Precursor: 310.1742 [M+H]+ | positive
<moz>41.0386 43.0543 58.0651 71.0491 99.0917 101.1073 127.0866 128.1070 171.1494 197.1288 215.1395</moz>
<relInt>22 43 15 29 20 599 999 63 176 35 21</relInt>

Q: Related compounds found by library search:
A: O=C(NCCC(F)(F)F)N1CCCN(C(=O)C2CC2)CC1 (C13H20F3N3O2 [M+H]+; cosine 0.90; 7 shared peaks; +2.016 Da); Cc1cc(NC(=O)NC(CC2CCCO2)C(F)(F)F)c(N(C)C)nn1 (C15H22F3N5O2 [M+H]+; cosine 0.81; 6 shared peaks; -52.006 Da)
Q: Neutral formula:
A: C13H22F3N3O2
Q: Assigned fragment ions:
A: 171.1494 C9H19N2O+, 128.1070 C7H14NO+, 127.0866 C6H11N2O+, 101.1073 C5H13N2+, 43.0543 C3H7+
Q: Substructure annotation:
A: amide; urea; trifluoromethyl
Q: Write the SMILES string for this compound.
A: CC(C)C(=O)N1CCCN(C(=O)NC(C)C(F)(F)F)CC1
Q: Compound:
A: 4-(2-methylpropanoyl)-N-(1,1,1-trifluoropropan-2-yl)-1,4-diazepane-1-carboxamide
Q: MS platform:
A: Orbitrap ID-X
Q: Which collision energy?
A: NCE 30
